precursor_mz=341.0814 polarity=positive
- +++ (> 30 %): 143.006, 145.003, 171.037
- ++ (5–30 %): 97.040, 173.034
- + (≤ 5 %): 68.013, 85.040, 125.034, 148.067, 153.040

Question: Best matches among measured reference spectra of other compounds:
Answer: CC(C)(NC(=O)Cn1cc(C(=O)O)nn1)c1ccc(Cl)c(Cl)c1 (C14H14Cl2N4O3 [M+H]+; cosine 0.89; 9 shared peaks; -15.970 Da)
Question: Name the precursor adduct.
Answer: [M+H]+
Question: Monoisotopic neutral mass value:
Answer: 340.0738
Question: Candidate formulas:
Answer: C15H18ClN2O3P (-0.7 ppm), C14H14ClFN4O3 (+0.8 ppm), C13H14FN4O4P (+1.3 ppm), C7H16F4N6OS2 (-6.4 ppm); 111 CHNOPSFCl formulas within 10 ppm
Question: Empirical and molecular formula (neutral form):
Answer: C14H14ClFN4O3
Question: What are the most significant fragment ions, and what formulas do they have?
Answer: 171.037 C9H9ClF+
Question: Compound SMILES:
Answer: CC(C)(NC(=O)Cn1cc(C(=O)O)nn1)c1cccc(Cl)c1F
Question: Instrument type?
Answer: Bruker timsTOF Pro 2
Question: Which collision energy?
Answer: 40 eV
Question: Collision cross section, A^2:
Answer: 175.1
